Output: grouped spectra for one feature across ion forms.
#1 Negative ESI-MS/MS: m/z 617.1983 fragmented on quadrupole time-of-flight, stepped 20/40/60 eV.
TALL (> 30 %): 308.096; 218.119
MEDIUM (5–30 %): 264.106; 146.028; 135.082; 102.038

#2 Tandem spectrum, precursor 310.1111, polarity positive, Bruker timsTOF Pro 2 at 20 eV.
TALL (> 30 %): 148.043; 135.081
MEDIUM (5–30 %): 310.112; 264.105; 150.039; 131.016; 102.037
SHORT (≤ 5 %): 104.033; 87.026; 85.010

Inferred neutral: 309.1028 from 617.1983 as [2M-H]-; 309.1038 from 310.1111 as [M+H]+
1. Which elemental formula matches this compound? C15H19NO4S
2. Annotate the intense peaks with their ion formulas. from the [M+H]+ precursor, 264.105 C14H18NO2S+, 148.043 C5H10NO2S+, 135.081 C9H11O+, 131.016 C5H7O2S+, 102.037 C4H8NS+
3. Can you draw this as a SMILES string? COc1cc(CC(=O)NC2(C(=O)O)CCSC2)ccc1C
